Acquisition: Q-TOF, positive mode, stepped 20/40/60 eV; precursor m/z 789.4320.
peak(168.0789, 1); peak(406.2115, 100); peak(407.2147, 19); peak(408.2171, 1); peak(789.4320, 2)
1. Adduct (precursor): [2M+Na]+
2. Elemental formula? C22H29N3O3
3. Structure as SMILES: CCCc1ccc(C(=O)NC2(c3nc(C4CCCC4)no3)CCOCC2)cc1
4. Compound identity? N-[4-(3-cyclopentyl-1,2,4-oxadiazol-5-yl)oxan-4-yl]-4-propylbenzamide
